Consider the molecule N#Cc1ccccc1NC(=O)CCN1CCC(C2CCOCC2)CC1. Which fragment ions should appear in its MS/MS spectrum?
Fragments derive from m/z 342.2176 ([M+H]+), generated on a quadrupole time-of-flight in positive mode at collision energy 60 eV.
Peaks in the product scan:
|Ion m/z|height [%]|Annotation|
|-----|-----|-----|
|182.155|100|C11H20NO+|
|152.144|29|C10H18N+|
|96.082|56|C6H10N+|
|95.086|31|C7H11+|
|93.071|29|C7H9+|
|91.055|18|C7H7+|
|79.055|24|C6H7+|
|70.066|32|C4H8N+|
